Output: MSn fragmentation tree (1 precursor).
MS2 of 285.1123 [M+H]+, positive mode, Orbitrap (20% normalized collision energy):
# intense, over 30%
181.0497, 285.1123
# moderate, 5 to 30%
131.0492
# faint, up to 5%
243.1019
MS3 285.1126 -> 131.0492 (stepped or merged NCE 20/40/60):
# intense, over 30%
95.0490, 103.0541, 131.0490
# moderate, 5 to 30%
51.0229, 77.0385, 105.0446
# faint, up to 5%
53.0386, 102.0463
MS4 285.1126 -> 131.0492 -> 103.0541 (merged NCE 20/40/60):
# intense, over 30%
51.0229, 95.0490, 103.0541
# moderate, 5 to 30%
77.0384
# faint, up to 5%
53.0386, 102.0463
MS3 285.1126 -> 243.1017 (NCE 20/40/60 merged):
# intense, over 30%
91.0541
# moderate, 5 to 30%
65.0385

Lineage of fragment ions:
C17H17O4+ -(C8H10O3)-> C9H7O+ -(CO)-> C8H7+
C17H17O4+ -(C2H2O)-> C15H15O3+
FORMULA: C17H16O4
CLASS: Linear 1,3-diarylpropanoids / Chalcones and dihydrochalcones
SMILES: COc1cc(O)c(C(=O)C=Cc2ccccc2)c(OC)c1
NAME: Flavokawain b
